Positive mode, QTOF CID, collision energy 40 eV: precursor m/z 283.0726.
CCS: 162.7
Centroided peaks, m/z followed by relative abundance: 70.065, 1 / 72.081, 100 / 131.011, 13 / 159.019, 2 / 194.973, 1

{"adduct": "[M+H]+", "neutral_mass": "282.0650", "precursor_ion": "C10H14F3N2O2S+", "fragments": "131.011 C6H2F3+, 72.081 C4H10N+", "formula": "C10H13F3N2O2S", "rdbe": "4", "groups": "primary amine, sulfonamide, benzene ring, aryl fluoride", "smiles": "c1c(S(=O)(=O)NC(C)(C)CN)cc(F)c(F)c1F"}
